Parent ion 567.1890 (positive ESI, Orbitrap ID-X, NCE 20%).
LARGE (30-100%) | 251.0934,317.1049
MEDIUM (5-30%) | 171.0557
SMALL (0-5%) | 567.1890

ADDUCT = [M+H]+
FORMULA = C27H25F3N8OS
FRAGMENTS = 317.1049 C13H16F3N4S+, 251.0934 C14H11N4O+, 171.0557 C10H7N2O+
SMILES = N#Cc1cc2cc(CN3CCC(Nc4ncnc5sc(CC(F)(F)F)cc45)CC3)c(O)cc2n1Cc1cn[nH]c1
